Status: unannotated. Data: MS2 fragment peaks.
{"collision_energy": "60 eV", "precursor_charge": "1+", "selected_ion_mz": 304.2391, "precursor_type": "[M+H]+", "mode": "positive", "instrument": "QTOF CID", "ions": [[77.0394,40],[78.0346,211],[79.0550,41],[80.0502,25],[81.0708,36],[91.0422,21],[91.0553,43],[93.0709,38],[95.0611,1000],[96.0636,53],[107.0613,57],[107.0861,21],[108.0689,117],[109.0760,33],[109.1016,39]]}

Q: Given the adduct [M+H]+, what is the neutral mass? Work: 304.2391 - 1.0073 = 303.2318 Da.
Even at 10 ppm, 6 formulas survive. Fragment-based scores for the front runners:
C15H30FN3O2 -1.3 ppm, 4%
C18H29N3O +2.5 ppm, 97%
C16H34NO2P -2.9 ppm, 4%
C11H26FN9 +7.6 ppm, 77%
C15H33N3OS -8.6 ppm, 4%
Looks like C18H29N3O is the answer: fragments fit, +2.5 ppm, RDBE 6.
Peak-by-peak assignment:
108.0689 C6H8N2+, loss of C12H22NO
107.0613 C6H7N2+, loss of C12H23NO
95.0611 C5H7N2+, loss of C13H23NO
91.0553 C7H7+, loss of C11H23N3O
79.0550 C6H7+, loss of C12H23N3O
78.0346 C5H4N+, loss of C13H26N2O
77.0394 C6H5+, loss of C12H25N3O
Proposed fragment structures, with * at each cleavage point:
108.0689 *Cc1ccnc(N*)c1
107.0613 *Cc1ccnc(N*)c1
95.0611 *Nc1cc(*)ccn1
78.0346 *c1ccnc(*)c1
Candidate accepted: CC(CC(=O)Nc1cc(CN(C)C)ccn1)C1CCCCC1, C18H29N3O.
